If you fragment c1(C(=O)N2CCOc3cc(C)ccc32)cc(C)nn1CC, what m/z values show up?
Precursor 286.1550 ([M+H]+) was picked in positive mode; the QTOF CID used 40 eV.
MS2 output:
109.040 (I=100.0) / 148.076 (I=10.9) / 120.081 (I=5.3) / 137.072 (I=3.2) / 150.090 (I=2.1)
CCS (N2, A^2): 166.6
